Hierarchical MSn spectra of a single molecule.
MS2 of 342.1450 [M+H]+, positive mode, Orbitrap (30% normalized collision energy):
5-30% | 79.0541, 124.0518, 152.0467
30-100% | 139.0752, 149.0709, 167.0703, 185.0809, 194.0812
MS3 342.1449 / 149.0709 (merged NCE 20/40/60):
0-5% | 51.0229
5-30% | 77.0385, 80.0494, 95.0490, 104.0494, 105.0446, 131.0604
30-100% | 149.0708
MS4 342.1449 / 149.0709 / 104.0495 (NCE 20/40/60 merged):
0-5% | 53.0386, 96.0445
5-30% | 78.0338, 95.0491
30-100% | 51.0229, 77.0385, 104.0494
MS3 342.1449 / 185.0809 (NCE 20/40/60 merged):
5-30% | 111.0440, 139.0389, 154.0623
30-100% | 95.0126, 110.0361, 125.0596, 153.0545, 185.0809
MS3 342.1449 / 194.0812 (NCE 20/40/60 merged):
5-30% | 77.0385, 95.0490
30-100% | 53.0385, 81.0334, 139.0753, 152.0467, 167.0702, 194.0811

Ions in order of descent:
C18H20N3O4+, minus C10H11NO3 gives C8H9N2O+, minus CH3NO gives C7H6N+
C18H20N3O4+, minus C8H8N2O gives C10H12NO3+
Question: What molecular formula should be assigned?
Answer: C18H19N3O4
Question: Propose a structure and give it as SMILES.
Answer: c1c(C)c(C#N)c(=O)n(N=Cc2cc(OC)c(OC)c(OC)c2)c1C
